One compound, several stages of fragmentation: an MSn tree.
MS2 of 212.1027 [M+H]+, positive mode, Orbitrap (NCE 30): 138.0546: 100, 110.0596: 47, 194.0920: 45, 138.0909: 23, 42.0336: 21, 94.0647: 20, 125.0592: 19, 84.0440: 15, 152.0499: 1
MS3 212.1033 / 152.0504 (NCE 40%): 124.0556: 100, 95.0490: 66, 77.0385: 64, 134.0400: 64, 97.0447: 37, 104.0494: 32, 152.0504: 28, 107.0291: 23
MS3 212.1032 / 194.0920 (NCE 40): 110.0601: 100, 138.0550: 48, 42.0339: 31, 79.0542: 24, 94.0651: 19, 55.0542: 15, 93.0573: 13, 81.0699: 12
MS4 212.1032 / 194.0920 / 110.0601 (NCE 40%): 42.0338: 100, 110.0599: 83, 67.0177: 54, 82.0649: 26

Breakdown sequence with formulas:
C9H14N3O3+, minus H2O gives C9H12N3O2+
Molecular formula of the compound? C9H13N3O3. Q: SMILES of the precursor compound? Cn1cc(C2OCCCC2C(=O)O)nn1.
